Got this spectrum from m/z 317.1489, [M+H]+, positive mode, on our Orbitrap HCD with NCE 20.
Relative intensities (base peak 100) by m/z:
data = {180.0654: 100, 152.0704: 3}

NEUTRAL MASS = 316.1423
FORMULA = C17H20N2O4
FRAGMENTS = 180.0654 C9H10NO3+
GROUPS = amide; methoxy; benzene ring; pyridine
SMILES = COc1ccccc1CNC(=O)Cn1cc(OC)c(=O)cc1C
